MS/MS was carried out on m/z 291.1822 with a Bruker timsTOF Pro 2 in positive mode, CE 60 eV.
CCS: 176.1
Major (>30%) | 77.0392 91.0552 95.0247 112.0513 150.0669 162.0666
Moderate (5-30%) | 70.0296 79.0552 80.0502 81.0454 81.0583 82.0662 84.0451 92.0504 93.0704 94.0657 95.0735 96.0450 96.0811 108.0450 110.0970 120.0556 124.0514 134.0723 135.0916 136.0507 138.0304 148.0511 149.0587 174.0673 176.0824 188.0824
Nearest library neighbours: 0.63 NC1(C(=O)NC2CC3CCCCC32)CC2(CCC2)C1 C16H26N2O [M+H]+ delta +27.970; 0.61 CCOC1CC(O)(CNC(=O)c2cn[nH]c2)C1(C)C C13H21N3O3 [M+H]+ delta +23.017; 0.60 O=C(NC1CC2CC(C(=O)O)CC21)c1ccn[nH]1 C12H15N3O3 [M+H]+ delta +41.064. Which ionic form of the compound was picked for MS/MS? [M+H]+. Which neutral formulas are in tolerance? C8H22N10S (-0.1 ppm), C15H22N4O2 (+2.2 ppm), C13H27N2O3P (-3.5 ppm), C14H26O6 (+6.8 ppm); 11 CHNOPSFCl formulas within 10 ppm. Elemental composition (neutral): C15H22N4O2. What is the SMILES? CC(C)Oc1ccnc(NC2CCC(=O)NC2C2CC2)n1.
